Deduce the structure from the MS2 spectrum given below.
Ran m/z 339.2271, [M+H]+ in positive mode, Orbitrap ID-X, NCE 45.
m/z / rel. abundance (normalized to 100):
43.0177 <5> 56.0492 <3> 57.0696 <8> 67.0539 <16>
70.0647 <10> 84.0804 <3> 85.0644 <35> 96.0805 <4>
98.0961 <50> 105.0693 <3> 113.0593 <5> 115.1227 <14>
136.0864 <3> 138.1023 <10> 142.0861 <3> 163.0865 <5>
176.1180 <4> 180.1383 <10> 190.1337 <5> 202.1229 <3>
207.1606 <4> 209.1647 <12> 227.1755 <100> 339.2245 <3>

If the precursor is [M+H]+, then M = 339.2271 - 1.0073 = 338.2198 Da.
Even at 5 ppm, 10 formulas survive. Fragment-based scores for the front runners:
C12H31N6O3P +0.9 ppm, 82%
C18H30N2O4 -2.2 ppm, 92%
C11H27FN8O3 +2.4 ppm, 54%
C11H30N8O2S -4.2 ppm, 81%
Final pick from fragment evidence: C18H30N2O4, at -2.2 ppm, RDBE 5.
Fragment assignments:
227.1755 C12H23N2O2+, loss of C6H8O2
115.1227 C6H15N2+, loss of C12H16O4
98.0961 C6H12N+, loss of C12H19NO4
85.0644 C5H9O+, loss of C13H22N2O3
67.0539 C5H7+, loss of C13H24N2O4
Fragment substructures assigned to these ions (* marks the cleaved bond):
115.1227 *NCC1(C)CCN(*)C1
98.0961 *CC1(C)CCN(*)C1
Formula C18H30N2O4 - structure CC1(CNC(=O)C2CCCOC2)CCN(C(=O)C2CCCOC2)C1.
